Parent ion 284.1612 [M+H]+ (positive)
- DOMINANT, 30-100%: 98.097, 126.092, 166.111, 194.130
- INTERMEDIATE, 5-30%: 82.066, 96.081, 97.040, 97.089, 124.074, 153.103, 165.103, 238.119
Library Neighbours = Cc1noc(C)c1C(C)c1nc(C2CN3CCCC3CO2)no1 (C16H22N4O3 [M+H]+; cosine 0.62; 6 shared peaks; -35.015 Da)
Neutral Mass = 283.1532
Formula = C13H21N3O4
Rdbe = 5
Smiles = CCOCC1CCCCN1C(=O)Cn1nc(C)oc1=O
Name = 3-{2-[2-(ethoxymethyl)piperidin-1-yl]-2-oxoethyl}-5-methyl-2,3-dihydro-1,3,4-oxadiazol-2-one
Instrument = Bruker timsTOF Pro 2
Collision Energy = 40 eV
Ccs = 161.9
